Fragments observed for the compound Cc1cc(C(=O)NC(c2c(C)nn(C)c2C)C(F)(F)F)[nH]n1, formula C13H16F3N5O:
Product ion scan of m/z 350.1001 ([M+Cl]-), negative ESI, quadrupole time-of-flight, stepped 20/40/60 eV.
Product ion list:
# Major
259.0875; 274.1110
# Moderate
106.0410; 119.0244; 244.0646; 247.0999; 294.1199; 314.1227
# Minor
224.0571
CCS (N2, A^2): 237.0
